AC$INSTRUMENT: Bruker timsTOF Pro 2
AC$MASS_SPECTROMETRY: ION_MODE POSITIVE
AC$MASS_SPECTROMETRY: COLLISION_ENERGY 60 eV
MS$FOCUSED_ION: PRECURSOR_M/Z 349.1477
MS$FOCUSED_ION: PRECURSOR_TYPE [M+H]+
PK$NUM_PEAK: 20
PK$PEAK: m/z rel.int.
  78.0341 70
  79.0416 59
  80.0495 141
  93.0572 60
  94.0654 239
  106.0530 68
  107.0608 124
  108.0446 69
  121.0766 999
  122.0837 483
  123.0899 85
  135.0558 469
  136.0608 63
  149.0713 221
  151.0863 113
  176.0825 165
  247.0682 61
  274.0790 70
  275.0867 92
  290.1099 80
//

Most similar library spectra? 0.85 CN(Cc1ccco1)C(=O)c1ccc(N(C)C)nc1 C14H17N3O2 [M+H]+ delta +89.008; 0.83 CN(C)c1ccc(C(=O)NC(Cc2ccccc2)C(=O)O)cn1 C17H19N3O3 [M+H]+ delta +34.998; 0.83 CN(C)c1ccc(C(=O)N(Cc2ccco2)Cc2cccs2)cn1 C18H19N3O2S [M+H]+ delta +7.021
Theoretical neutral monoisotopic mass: 348.1398
Give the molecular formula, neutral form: C17H18F2N4O2
Write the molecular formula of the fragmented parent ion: C17H19F2N4O2+
Major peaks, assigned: 290.1099 C15H14F2N3O+, 151.0863 C8H11N2O+, 149.0713 C8H9N2O+, 135.0558 C7H7N2O+, 121.0766 C7H9N2+, 107.0608 C6H7N2+, 80.0495 C5H6N+, 78.0341 C5H4N+
Can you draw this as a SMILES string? CNC(=O)C(NC(=O)c1ccc(N(C)C)nc1)c1ccc(F)c(F)c1
